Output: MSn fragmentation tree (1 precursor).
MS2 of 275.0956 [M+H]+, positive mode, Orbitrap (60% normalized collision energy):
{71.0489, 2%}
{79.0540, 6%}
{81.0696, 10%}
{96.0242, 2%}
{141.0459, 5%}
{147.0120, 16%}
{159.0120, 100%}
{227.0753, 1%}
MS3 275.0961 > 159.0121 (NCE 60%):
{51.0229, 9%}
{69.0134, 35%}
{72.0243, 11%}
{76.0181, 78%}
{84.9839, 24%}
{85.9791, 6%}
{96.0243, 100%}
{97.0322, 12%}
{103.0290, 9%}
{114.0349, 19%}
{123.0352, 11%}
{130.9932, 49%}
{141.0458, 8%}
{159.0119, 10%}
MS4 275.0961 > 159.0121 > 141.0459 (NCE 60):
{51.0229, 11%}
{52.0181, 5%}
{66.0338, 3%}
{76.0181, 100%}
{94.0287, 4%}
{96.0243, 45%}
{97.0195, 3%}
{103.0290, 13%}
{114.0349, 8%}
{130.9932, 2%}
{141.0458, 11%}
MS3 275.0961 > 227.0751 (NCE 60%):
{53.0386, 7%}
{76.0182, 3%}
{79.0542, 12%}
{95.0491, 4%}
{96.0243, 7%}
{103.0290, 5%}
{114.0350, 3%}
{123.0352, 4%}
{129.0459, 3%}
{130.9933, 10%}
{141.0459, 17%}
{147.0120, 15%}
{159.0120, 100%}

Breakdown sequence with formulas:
C12H17ClFN2O2+ -(C6H12O2)-> C6H5ClFN2+
C12H17ClFN2O2+ -(CH4O2)-> C11H13ClFN2+
{"formula": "C12H16ClFN2O2", "smiles": "OC1(CCNc2c(F)cncc2Cl)CCOCC1"}
